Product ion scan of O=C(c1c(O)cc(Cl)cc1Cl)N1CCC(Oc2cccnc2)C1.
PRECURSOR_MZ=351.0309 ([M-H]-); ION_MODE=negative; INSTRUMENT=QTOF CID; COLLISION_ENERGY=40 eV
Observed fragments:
94.030:100[C5H4NO-] 159.949:4[C6H2Cl2O-] 160.957:8[C6H3Cl2O-] 184.040:11[C11H6NO2-] 255.994:26[C11H8Cl2NO2-]
